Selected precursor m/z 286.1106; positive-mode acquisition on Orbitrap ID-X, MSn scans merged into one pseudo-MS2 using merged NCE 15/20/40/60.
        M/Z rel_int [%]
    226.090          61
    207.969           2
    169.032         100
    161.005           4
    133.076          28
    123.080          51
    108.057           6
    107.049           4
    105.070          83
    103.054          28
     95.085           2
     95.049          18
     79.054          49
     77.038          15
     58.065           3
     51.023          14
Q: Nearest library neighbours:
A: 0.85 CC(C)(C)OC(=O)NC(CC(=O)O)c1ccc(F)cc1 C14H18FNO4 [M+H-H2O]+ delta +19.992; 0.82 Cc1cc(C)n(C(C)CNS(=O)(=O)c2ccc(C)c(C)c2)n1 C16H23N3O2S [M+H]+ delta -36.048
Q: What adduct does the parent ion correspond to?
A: [M+H]+
Q: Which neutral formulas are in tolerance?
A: C13H19NO4S (-0.5 ppm), C11H13F2N5O2 (-1.4 ppm), C7H20N5O3PS (+3.1 ppm); 13 CHNOPSFCl formulas within 5 ppm
Q: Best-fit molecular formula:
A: C13H19NO4S
Q: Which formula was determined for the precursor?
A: C13H20NO4S+
Q: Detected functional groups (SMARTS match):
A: carboxylic acid; sulfonamide; benzene ring
Q: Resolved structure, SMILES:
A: CCN(CCC(=O)O)S(=O)(=O)c1ccc(C)c(C)c1
